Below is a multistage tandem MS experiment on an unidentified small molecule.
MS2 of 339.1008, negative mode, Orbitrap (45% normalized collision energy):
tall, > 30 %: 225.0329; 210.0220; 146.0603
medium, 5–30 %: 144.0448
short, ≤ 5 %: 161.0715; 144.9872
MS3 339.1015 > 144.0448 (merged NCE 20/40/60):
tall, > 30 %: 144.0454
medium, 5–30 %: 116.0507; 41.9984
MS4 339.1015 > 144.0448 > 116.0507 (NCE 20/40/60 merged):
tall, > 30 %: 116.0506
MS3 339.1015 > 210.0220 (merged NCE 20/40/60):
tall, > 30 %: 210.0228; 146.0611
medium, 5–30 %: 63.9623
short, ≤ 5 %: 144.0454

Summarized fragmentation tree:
C15H19N2O5S- -(C6H13NO4S)-> C9H6NO- -(CO)-> C8H6N-
C15H19N2O5S- -(C6H11NO2)-> C9H8NO3S-
1. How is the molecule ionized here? [M-H]-
2. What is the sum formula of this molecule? C15H20N2O5S
3. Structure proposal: CCCCC(NS(=O)(=O)c1ccc2c(c1)CCC(=O)N2)C(=O)O
4. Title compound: N-[(2-oxo-1,2,3,4-tetrahydroquinolin-6-yl)sulfonyl]norleucine
